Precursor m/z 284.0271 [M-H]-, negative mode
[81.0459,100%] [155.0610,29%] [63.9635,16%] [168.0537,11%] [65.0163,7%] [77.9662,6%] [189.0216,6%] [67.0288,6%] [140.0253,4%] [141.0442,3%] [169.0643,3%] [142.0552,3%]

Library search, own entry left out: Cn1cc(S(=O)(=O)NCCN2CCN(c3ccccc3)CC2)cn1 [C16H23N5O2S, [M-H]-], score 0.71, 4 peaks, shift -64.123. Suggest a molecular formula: C11H12ClN3O2S. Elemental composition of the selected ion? C11H11ClN3O2S-. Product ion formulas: 81.0459 C4H5N2-, 77.9662 NO2S-, 67.0288 C3H3N2-, 63.9635 O2S-. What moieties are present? aniline nitrogen, sulfonamide, benzene ring, pyrazole, aryl chloride. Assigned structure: Cc1ccc(NS(=O)(=O)c2cnn(C)c2)cc1Cl. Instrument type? Bruker timsTOF Pro 2. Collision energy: 60 eV. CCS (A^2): 162.8.
